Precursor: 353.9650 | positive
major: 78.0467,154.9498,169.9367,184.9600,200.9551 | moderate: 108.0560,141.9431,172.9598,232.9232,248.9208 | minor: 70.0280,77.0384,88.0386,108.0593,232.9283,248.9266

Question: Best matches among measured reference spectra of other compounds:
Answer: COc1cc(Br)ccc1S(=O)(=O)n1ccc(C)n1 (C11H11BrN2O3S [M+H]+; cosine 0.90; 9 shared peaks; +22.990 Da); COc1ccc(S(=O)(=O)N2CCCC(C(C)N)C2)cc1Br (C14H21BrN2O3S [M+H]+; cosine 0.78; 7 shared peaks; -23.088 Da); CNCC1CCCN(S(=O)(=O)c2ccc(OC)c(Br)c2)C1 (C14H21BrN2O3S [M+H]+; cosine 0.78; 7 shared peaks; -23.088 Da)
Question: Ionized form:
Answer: [M+H]+
Question: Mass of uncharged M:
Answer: 352.9569
Question: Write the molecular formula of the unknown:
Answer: C10H12BrNO6S
Question: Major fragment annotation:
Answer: 184.9600 C7H6BrO+; 169.9367 C6H3BrO+; 154.9498 C6H4Br+
Question: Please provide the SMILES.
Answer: COc1ccc(S(=O)(=O)NCC(O)C(=O)O)c(Br)c1
Question: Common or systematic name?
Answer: (2S)-3-(2-bromo-4-methoxybenzenesulfonamido)-2-hydroxypropanoic acid
Question: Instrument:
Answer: Bruker timsTOF Pro 2
Question: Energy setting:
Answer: 40 eV
Question: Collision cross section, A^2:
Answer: 162.9
